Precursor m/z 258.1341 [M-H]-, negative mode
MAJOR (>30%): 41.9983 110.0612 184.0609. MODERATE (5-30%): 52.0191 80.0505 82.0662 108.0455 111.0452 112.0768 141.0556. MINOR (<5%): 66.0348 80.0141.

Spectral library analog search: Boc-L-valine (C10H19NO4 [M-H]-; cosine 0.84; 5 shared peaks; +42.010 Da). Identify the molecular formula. C12H21NO5. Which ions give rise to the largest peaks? 184.0609 C8H10NO4-; 141.0556 C7H9O3-; 112.0768 C6H10NO-; 110.0612 C6H8NO-; 108.0455 C6H6NO-; 82.0662 C5H8N-; 80.0505 C5H6N-; 41.9983 CNO-. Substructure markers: 41.9983 = cyanate. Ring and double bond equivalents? 3. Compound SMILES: O(C(=O)NC(C(=O)O)C1CCOCC1)C(C)(C)C. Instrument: Orbitrap ID-X, MSn scans merged into one pseudo-MS2. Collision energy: stepped or merged NCE 15/20/40/60.
